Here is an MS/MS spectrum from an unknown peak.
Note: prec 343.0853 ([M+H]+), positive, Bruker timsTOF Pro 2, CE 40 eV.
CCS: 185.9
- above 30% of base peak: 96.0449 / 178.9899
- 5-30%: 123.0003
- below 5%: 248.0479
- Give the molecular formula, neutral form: C18H15ClN2O3
- Output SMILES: O=C(c1cc2cc(Cl)ccc2o1)N1CCC(Oc2cccnc2)C1
